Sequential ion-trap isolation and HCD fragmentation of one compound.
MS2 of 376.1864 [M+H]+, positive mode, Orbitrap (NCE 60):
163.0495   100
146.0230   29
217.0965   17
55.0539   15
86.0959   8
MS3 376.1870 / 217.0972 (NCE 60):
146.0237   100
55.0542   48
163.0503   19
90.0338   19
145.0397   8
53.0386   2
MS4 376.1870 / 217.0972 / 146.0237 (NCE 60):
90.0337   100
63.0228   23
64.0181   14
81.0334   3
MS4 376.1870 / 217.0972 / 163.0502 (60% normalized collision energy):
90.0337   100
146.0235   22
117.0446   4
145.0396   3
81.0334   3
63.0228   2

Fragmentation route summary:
C19H26N3O5+, minus C7H13NO3 gives C12H13N2O2+, minus C4H9N gives C8H4NO2+
C19H26N3O5+, minus C7H13NO3 gives C12H13N2O2+, minus C4H6 gives C8H7N2O2+
formula: C19H25N3O5
smiles: CCC(C)C(NC(=O)C(C(C)C)n1c(=O)[nH]c2ccccc2c1=O)C(=O)O
name: EiM07-17671
